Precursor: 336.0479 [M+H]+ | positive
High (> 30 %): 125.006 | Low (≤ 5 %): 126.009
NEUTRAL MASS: 335.0398
CANDIDATE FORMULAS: C10H16ClF2NO5S (+0.1 ppm), C8H19Cl2N5OS2 (-0.5 ppm), C12H13ClF2N3O2P (+1.3 ppm), C14H13N3O3S2 (+2.4 ppm), C8H13ClF3N5O2S (-7.3 ppm); 97 CHNOPSFCl formulas within 10 ppm
FORMULA: C14H13N3O3S2
GROUPS: aniline nitrogen, sulfonamide, benzene ring, thiophene
NAME: N-{4-[5-(4-methylthiophen-3-yl)-1,2,4-oxadiazol-3-yl]phenyl}methanesulfonamide
SMILES: Cc1cscc1-c1nc(-c2ccc(NS(C)(=O)=O)cc2)no1
INSTRUMENT: Bruker timsTOF Pro 2
COLLISION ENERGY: 20 eV
